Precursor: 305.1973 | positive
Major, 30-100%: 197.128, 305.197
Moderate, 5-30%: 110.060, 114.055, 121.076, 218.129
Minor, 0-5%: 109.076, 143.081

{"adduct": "[M+H]+", "candidate_formulas": "C16H24N4O2 (+0.3 ppm), C16H32OS2 (+1.9 ppm), C11H24F4N4O (+4.6 ppm); 7 CHNOPSFCl formulas within 5 ppm", "formula": "C16H24N4O2", "fragments": "218.129 C12H16N3O+, 197.128 C10H17N2O2+, 143.081 C6H11N2O2+, 121.076 C7H9N2+, 114.055 C5H8NO2+, 110.060 C6H8NO+, 109.076 C6H9N2+", "name": "N-methyl-N-[1-(morpholine-4-carbonyl)piperidin-4-yl]pyridin-2-amine", "smiles": "CN(c1ccccn1)C1CCN(C(=O)N2CCOCC2)CC1", "instrument": "Orbitrap ID-X", "collision_energy": "20% (normalized)"}
